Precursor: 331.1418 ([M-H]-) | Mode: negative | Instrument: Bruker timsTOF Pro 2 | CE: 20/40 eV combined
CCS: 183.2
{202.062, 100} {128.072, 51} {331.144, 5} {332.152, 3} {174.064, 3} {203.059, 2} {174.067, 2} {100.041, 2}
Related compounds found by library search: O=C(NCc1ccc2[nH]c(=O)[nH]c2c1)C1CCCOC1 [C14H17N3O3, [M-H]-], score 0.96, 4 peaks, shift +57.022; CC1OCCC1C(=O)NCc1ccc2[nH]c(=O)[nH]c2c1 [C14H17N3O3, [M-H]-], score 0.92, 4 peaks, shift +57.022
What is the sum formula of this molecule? C16H20N4O4
What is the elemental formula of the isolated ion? C16H19N4O4-
Peak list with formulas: 202.062 C10H8N3O2-; 128.072 C6H10NO2-
Annotated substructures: carboxylic acid, amide, pyrazole, pyrimidine
Suggested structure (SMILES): Cc1nc2cc(=O)[nH]n2c(C)c1CC(=O)N(CC(=O)O)C1CCC1
